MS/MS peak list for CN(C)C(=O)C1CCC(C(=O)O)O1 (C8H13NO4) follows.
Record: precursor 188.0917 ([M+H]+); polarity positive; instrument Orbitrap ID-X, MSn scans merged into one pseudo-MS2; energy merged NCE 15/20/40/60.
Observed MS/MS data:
46.0651 (6, C2H8N+), 56.0494 (8, C3H6N+), 69.0333 (22, C4H5O+), 72.0442 (82, C3H6NO+), 98.0599 (6, C5H8NO+), 114.0912 (67, C6H12NO+), 142.0861 (100, C7H12NO2+), 188.0917 (41, C8H14NO4+)
